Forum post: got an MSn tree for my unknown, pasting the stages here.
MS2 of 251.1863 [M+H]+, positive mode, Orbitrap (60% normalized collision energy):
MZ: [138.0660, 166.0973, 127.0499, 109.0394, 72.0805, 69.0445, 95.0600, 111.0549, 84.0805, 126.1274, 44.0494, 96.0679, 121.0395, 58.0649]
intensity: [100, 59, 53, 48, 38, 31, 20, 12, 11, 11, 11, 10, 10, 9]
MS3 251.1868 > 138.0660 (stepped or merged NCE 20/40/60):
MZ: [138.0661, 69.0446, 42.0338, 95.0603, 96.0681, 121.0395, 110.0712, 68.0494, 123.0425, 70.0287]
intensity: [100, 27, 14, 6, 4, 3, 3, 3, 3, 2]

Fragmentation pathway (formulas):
C13H23N4O+ -(C7H15N)-> C6H8N3O+
{"formula": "C13H22N4O", "smiles": "CCN(C(=O)Nc1c(C)nn(CC)c1C)C1CC1", "name": "3-cyclopropyl-3-ethyl-1-(1-ethyl-3,5-dimethyl-1H-pyrazol-4-yl)urea"}
